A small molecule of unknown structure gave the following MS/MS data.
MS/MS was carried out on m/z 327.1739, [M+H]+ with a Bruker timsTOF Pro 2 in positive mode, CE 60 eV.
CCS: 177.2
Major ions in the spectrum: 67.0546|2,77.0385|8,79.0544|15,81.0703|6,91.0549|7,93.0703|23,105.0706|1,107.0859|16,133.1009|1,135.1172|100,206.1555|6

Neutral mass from [M+H]+: 327.1739 - 1.0073 = 326.1666 Da.
Of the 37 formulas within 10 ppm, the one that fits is C16H26N2O3S (+0.6 ppm, RDBE 5).
Product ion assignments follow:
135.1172 C10H15+, loss of C6H12N2O3S
107.0859 C8H11+, loss of C8H16N2O3S
93.0703 C7H9+, loss of C9H18N2O3S
81.0703 C6H9+, loss of C10H18N2O3S
79.0544 C6H7+, loss of C10H20N2O3S
Fragment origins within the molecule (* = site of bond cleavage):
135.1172 *C12CC3CC(CC(C3)C1)C2
The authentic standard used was N-[2-(cyclopropylsulfamoyl)ethyl]adamantane-1-carboxamide, C16H26N2O3S, SMILES O=C(NCCS(=O)(=O)NC1CC1)C12CC3CC(CC(C3)C1)C2.
